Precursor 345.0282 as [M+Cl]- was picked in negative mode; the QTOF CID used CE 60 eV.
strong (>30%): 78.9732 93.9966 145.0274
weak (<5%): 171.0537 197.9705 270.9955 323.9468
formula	C11H13F3N2O3S
smiles	CS(=O)(=O)NCCNC(=O)c1ccc(C(F)(F)F)cc1
name	N-(2-methanesulfonamidoethyl)-4-(trifluoromethyl)benzamide
